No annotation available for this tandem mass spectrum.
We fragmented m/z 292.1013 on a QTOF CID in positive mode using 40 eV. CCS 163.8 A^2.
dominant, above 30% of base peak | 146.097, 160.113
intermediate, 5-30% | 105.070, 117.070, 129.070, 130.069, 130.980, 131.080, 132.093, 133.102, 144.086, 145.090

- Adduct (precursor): [M+H]+
- Determine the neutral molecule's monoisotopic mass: 291.0929
- Formula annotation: C15H17NO3S
- Total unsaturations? 8
- Resolved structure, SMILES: Cc1cc(C)c2c(c1)CN(S(=O)(=O)c1ccco1)CC2
- Which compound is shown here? 2-(furan-2-sulfonyl)-5,7-dimethyl-1,2,3,4-tetrahydroisoquinoline
